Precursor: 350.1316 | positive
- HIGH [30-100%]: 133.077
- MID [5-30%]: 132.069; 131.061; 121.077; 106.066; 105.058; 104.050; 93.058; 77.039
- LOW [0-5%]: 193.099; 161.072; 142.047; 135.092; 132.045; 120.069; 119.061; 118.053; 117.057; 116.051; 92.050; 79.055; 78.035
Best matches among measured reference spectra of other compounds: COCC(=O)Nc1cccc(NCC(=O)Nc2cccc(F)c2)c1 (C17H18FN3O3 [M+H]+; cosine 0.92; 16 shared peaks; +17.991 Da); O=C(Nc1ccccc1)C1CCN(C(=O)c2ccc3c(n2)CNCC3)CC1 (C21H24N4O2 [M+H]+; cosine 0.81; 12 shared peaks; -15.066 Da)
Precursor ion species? [M+H]+
What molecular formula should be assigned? C17H17F2N3O3
Which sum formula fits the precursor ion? C17H18F2N3O3+
Identify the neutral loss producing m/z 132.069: C9H10F2NO3
How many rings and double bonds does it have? 10
Annotation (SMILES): COCC(=O)Nc1cccc(NCC(=O)Nc2ccc(F)c(F)c2)c1
Which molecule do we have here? N-(3,4-difluorophenyl)-2-{[3-(2-methoxyacetamido)phenyl]amino}acetamide
MS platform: Bruker timsTOF Pro 2
Which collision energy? 60 eV
CCS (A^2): 186.7
